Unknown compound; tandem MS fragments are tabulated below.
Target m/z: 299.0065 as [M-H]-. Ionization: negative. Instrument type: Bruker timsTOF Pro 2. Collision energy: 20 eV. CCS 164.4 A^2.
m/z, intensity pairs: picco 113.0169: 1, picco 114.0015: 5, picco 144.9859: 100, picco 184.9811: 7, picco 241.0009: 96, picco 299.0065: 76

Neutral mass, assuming [M-H]-: 299.0065 + 1.0073 = 300.0138 Da.
Elemental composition C12H10ClFN2O2S (+0.7 ppm, RDBE 8), picked from 76 formulas within 10 ppm.
Peak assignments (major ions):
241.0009 C10H7ClFN2S-, loss of C2H2O2
184.9811 C8H3ClFO2-, loss of C4H6N2S
144.9859 C6H3ClFO-, loss of C6H6N2OS
Fragment-to-structure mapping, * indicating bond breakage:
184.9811 *C(=O)COc1ccc(F)c(Cl)c1
144.9859 *Oc1ccc(F)c(Cl)c1
Match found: C12H10ClFN2O2S / Cc1ncsc1NC(=O)COc1ccc(F)c(Cl)c1
